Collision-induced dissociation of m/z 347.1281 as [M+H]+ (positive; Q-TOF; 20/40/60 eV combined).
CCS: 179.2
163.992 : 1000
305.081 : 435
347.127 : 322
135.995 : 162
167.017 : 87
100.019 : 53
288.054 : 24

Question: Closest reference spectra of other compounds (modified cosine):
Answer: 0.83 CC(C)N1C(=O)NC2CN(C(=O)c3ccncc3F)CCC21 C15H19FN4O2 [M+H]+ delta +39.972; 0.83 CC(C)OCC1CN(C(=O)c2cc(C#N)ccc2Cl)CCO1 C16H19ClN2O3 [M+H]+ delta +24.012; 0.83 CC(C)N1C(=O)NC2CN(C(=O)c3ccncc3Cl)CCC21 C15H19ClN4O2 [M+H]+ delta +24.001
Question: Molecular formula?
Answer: C17H19ClN4O2
Question: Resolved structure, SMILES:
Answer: CC(C)N1C(=O)NC2CN(C(=O)c3cc(C#N)ccc3Cl)CCC21
